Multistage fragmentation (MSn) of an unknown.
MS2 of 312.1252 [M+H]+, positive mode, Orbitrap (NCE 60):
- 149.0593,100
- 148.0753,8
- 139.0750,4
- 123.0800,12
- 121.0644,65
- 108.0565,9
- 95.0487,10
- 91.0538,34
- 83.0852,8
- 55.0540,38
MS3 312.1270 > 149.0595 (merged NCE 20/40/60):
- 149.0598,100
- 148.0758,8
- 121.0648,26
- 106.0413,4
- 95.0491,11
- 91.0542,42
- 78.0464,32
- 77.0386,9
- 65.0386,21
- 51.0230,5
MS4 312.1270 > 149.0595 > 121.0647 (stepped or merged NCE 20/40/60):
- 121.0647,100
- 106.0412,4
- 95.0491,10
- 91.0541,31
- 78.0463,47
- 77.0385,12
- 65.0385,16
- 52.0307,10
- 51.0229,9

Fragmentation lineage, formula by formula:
C15H22NO4S+ -(C6H13NO2S)-> C9H9O2+ -(CO)-> C8H9O+
Top-ranked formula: C15H21NO4S. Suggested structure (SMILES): COc1ccc(C(=O)NS(=O)(=O)C2CCCCC2)c(C)c1.
